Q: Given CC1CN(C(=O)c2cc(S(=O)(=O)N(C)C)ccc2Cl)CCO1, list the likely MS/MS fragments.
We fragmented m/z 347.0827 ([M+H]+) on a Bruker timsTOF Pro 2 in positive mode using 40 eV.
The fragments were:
246.000[61] [C9H9ClNO3S+] 202.957[92] [C7H4ClO3S+] 154.990[40] 153.982[17] 138.995[100] [C7H4ClO+]
CCS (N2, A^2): 177.6
